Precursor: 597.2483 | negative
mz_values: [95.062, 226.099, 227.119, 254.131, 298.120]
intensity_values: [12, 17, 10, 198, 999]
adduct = [2M-H]-
formula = C16H17N3O3
rdbe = 10
smiles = C(=O)(O)C1CC1c1ccc(NC(=O)c2cnn(CC)c2)cc1
instrument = Bruker timsTOF Pro 2
collision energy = 40 eV
ccs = 241.2
